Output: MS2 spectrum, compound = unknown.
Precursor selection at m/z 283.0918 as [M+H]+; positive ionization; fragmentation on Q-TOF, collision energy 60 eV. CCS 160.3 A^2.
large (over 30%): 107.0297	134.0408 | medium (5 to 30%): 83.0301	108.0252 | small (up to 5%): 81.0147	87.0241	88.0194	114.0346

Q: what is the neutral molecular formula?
C13H15FN2O2S
Structure, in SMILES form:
c1(CN2CCCS(=O)(=O)CC2)ccc(F)cc1C#N
